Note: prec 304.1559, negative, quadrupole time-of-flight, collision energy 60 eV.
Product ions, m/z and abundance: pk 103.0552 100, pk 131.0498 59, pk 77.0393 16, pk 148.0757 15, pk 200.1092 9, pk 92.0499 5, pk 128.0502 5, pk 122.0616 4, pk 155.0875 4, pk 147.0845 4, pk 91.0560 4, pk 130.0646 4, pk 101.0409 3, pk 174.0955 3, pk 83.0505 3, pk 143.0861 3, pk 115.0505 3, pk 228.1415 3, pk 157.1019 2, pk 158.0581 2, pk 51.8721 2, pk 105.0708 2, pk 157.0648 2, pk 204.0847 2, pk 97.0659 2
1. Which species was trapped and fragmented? [M-H]-
2. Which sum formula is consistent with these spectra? C17H23NO4
3. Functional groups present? carboxylic acid; amide; methoxy; benzene ring
4. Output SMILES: COC1CCCCC1NC(=O)CCc1ccccc1C(=O)O
